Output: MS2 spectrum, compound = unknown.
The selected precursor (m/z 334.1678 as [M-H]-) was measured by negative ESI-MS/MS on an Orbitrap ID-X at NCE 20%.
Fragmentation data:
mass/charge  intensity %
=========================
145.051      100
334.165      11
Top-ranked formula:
C19H21N5O
Give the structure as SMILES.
CCC(C(=O)NCCn1ccc(-c2cnccn2)n1)c1ccccc1
